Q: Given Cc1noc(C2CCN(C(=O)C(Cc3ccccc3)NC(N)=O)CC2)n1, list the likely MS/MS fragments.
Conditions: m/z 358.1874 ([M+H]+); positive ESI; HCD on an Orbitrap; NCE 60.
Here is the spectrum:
strong (>30%): 120.0806
medium (5-30%): 56.0493 84.0805 103.0540 112.0755 146.0599 168.1133
weak (<5%): 67.0539 82.0648 93.0696 94.0649 128.0493
